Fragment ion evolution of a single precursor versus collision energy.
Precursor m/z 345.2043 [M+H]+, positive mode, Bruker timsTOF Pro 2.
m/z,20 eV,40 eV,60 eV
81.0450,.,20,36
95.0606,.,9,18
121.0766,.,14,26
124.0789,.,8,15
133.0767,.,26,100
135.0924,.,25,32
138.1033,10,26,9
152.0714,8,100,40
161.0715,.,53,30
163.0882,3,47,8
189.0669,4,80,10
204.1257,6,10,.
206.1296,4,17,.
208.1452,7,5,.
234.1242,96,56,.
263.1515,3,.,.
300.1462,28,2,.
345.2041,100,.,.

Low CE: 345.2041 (C17H25N6O2+) most intense. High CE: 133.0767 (C8H9N2+) most intense.
1. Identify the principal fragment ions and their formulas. 300.1462 C15H18N5O2+, 234.1242 C12H16N3O2+, 206.1296 C11H16N3O+, 189.0669 C10H9N2O2+, 163.0882 C9H11N2O+, 161.0715 C9H9N2O+, 152.0714 C8H10NO2+, 138.1033 C7H12N3+
2. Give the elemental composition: C17H24N6O2
3. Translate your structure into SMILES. CCN1C(=O)CCC(C(=O)N(C)Cc2cc[nH]n2)C1c1nccn1C
